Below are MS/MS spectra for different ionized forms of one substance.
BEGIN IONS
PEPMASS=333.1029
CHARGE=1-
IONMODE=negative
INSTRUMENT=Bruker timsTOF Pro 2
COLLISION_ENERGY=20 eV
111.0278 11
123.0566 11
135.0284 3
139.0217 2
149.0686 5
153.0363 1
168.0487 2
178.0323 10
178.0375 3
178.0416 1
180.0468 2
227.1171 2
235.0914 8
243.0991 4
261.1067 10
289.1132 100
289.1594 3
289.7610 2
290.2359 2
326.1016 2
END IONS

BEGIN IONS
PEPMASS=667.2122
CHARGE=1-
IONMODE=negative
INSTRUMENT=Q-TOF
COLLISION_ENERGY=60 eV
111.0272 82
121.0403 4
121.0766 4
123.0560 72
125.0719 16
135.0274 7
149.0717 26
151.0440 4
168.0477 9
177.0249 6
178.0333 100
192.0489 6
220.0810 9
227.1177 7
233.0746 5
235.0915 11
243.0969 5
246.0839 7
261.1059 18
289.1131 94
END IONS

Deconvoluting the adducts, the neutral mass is 334.1102 from 333.1029 as [M-H]-, 334.1097 from 667.2122 as [2M-H]-.
Elemental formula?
C15H18N4O3S
Assign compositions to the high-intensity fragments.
from the [2M-H]- precursor, 289.1131 C14H17N4OS-, 220.0810 C12H14NOS-, 178.0333 C9H8NOS-, 149.0717 C8H9N2O-, 111.0272 C6H7S-
Tentative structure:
CCc1ccsc1C(=O)N1CCCC(n2cc(C(=O)O)nn2)C1
